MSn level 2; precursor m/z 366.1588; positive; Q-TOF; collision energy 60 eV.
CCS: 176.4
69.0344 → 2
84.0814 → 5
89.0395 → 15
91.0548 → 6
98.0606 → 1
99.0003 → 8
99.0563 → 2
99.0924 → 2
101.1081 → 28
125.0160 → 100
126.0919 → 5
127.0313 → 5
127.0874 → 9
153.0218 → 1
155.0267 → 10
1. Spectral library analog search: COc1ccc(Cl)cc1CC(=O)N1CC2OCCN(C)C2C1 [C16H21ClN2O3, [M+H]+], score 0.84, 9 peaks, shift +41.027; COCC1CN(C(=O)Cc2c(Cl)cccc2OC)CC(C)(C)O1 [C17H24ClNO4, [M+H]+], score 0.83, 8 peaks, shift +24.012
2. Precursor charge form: [M+H]+
3. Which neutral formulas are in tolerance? C18H24ClN3O3 (+2.5 ppm), C12H25ClN7O2P (+5.3 ppm), C14H28N3O4PS (-6.3 ppm), C9H25F2N7O2S2 (+9.9 ppm); 72 CHNOPSFCl formulas within 10 ppm
4. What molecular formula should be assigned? C18H24ClN3O3
5. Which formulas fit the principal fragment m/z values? 155.0267 C8H8ClO+; 127.0874 C6H11N2O+; 125.0160 C7H6Cl+; 101.1081 C5H13N2+; 89.0395 C7H5+
6. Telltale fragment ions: 125.0160 = chlorobenzyl, 91.0548 = benzyl/tropylium
7. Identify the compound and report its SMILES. c1cc(OC)c(CNC(=O)N2CCCN(C(=O)C3CC3)CC2)cc1Cl
